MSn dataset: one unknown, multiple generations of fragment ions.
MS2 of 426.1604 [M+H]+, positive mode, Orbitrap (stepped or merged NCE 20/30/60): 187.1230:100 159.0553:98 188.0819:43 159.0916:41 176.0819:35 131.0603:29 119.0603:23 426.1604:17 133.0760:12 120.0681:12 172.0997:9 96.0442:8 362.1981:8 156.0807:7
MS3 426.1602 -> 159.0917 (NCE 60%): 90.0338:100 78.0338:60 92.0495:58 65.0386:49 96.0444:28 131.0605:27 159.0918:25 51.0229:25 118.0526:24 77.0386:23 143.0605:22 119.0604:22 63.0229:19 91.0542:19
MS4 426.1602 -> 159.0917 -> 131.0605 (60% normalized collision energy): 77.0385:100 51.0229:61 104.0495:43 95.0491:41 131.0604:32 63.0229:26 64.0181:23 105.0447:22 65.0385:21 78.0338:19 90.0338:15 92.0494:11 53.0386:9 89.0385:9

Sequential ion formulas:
C21H24N5O3S+ -(C11H13N3O3S)-> C10H11N2+ -(C2H4)-> C8H7N2+
- Neutral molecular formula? C21H23N5O3S
- Compound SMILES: Cc1nc2ccccn2c1C(=O)N1CCC(N2c3ccccc3N(C)S2(=O)=O)CC1
